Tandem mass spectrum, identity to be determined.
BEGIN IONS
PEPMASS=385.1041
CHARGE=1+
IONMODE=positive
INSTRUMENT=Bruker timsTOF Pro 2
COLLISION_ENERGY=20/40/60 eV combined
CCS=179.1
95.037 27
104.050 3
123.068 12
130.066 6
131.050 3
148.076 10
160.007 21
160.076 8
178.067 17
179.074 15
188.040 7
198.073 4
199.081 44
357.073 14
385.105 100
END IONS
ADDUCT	[M+H]+
FORMULA	C17H18F2N2O4S
SMILES	CCOc1ccc(S(=O)(=O)N2CCCc3cccc(OC(F)F)c32)cn1
